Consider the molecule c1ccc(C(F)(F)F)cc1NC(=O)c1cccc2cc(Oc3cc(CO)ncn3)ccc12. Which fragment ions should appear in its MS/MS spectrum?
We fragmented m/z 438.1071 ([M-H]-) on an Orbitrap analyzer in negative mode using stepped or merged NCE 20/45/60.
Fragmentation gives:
Dominant (>30%)	143.0502 [C10H7O-], 438.1053 [C23H15F3N3O3-]
Intermediate (5-30%)	95.0250 [C4H3N2O-], 125.0356 [C5H5N2O2-], 186.0171 [C8H3F3NO-], 221.0717 [C14H9N2O-], 330.0736
Minor (<5%)	160.0380 [C7H5F3N-]
